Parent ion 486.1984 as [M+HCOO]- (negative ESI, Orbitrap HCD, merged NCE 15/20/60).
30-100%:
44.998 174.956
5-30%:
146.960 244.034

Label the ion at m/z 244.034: C12H7FN3S-. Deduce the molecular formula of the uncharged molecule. C23H28FN5OS. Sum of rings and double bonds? 12. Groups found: amide; tertiary amine; benzene ring; pyridine; piperidine; thiazole; aryl fluoride. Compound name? N-[3-(DIMETHYLAMINO)PROPYL]-1-[5-(2-FLUOROPHENYL)-[1,3]THIAZOLO[5,4-B]PYRIDIN-2-YL]PIPERIDINE-4-CARBOXAMIDE. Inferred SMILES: CN(C)CCCNC(=O)C1CCN(c2nc3ccc(-c4ccccc4F)nc3s2)CC1.
